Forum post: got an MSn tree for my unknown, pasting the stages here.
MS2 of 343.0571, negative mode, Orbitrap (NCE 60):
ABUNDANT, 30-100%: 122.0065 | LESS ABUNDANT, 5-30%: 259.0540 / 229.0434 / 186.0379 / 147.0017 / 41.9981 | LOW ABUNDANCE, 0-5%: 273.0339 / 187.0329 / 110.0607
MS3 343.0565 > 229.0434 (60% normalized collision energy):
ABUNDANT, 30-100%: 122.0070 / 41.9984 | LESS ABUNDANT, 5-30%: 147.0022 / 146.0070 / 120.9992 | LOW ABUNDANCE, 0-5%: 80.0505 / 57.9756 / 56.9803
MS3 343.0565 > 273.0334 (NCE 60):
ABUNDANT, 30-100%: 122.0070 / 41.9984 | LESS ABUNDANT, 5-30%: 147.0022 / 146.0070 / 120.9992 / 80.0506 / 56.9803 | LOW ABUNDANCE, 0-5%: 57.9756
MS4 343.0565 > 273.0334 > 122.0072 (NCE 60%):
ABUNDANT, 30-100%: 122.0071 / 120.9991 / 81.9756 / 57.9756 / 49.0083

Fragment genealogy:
C14H13F2N2O4S- -(CH4F2O)-> C13H9N2O3S- -(C7H5NO3)-> C6H4NS-
1. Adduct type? [M-H]-
2. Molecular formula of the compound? C14H14F2N2O4S
3. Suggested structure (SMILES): O=C(NC1CCOCCC1(F)F)c1cc2sc(C(=O)O)cc2[nH]1
